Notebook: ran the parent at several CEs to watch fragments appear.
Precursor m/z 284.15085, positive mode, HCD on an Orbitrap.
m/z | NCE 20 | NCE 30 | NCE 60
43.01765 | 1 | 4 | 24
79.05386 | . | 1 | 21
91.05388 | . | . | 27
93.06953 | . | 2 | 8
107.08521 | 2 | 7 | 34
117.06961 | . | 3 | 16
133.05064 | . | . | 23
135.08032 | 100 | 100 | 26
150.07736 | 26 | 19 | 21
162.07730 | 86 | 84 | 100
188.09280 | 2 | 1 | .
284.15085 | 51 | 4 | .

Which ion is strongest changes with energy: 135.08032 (C9H11O+) at the low end, 162.07730 (C7H8N5+) at the high end.
Q: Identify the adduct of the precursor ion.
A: [M+H-H2O]+
Q: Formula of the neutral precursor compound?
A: C15H19N5O2
Q: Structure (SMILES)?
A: c1(C)oc(C)cc1C(O)CCNc1ncnc2c1ncn2C
